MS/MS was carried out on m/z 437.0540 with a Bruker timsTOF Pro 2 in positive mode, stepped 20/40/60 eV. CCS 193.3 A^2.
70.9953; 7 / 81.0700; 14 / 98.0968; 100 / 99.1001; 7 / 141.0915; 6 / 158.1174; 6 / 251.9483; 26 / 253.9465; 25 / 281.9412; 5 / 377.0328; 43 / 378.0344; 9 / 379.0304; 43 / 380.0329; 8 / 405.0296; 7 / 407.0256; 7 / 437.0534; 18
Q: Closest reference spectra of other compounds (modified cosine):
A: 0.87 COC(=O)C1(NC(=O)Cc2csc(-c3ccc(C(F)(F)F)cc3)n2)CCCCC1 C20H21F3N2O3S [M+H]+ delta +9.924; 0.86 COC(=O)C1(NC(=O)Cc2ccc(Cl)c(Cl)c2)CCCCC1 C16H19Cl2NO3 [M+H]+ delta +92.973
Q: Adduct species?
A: [M+H]+
Q: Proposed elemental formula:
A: C19H21BrN2O3S
Q: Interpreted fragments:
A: 405.0296 C18H18BrN2O2S+; 377.0328 C17H18BrN2OS+; 251.9483 C10H7BrNS+; 98.0968 C6H12N+; 81.0700 C6H9+
Q: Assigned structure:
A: COC(=O)C1(NC(=O)Cc2csc(-c3cccc(Br)c3)n2)CCCCC1
